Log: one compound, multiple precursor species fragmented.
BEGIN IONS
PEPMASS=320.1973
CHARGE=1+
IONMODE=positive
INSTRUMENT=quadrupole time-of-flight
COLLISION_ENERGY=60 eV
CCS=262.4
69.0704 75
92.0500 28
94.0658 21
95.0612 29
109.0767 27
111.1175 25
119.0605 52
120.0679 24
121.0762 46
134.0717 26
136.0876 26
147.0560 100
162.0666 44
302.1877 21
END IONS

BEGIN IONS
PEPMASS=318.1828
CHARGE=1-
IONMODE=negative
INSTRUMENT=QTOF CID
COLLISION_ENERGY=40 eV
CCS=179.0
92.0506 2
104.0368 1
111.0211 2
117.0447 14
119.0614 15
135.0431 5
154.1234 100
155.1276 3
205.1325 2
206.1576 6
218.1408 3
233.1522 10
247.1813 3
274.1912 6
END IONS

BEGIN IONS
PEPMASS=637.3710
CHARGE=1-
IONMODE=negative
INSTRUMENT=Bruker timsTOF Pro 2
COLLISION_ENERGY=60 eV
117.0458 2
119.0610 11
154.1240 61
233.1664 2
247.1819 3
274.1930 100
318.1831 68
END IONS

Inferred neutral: 319.1900 from 320.1973 as [M+H]+; 319.1901 from 318.1828 as [M-H]-; 319.1891 from 637.3710 as [2M-H]-
formula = C17H25N3O3
fragments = from the [M+H]+ precursor, 162.0666 C8H8N3O+, 147.0560 C8H7N2O+, 121.0762 C7H9N2+, 119.0605 C7H7N2+, 69.0704 C5H9+
smiles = CC(C)(C(=O)NC1CCCn2nc(C(=O)O)cc21)C1CCCC1
